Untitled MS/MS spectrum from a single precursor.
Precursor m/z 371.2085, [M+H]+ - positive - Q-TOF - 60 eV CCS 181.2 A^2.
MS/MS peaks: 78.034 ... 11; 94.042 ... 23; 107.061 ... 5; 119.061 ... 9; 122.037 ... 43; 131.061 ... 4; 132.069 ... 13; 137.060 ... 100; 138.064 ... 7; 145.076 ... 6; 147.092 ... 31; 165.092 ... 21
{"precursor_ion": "C20H27N4O3+", "formula": "C20H26N4O3", "groups": "methoxy; aniline nitrogen; urea; benzene ring; pyridine; pyrrolidine", "smiles": "CCOc1cc(CNC(=O)NC2CCN(c3ccccn3)C2)ccc1OC", "name": "1-[(3-ethoxy-4-methoxyphenyl)methyl]-3-[1-(pyridin-2-yl)pyrrolidin-3-yl]urea"}
